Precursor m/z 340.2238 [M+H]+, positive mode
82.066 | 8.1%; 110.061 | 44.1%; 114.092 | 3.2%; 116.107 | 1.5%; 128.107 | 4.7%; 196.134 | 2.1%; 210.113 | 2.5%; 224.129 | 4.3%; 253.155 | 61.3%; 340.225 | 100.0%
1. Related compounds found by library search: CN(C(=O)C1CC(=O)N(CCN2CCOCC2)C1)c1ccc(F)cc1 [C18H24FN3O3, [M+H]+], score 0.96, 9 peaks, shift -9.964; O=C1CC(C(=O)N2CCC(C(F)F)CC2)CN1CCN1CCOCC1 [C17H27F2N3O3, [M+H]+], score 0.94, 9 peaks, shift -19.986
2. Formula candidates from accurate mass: C17H29N3O4 (+2.1 ppm), C15H34NO5P (-2.8 ppm), C14H33N3O4S (-7.8 ppm), C22H29NO2 (-9.7 ppm); 23 CHNOPSFCl formulas within 10 ppm
3. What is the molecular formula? C17H29N3O4
4. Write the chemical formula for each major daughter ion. 253.155 C13H21N2O3+; 110.061 C6H8NO+; 82.066 C5H8N+
5. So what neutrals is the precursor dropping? C4H9NO (morpholine) to 253.155
6. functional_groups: amide, lactam, alcohol, tertiary amine, piperidine, morpholine
7. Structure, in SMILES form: OCC1CCN(C(=O)C2CC(=O)N(CCN3CCOCC3)C2)CC1
8. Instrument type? Bruker timsTOF Pro 2
9. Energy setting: 20/40/60 eV combined
10. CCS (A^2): 181.2
